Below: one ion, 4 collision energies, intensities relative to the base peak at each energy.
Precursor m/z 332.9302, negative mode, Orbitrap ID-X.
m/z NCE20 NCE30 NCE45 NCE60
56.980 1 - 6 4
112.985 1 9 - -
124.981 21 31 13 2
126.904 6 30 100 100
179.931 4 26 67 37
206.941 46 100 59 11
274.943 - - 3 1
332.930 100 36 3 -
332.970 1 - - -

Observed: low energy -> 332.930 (C8H6IN4OS-) base peak; high energy -> 126.904 (I-) base peak.
Ion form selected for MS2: [M-H]-. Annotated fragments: 206.941 C4H4IN2-, 126.904 I-, 124.981 C4HN2OS-. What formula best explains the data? C8H7IN4OS. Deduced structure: Cn1ncc(I)c1C(=O)Nc1nccs1.
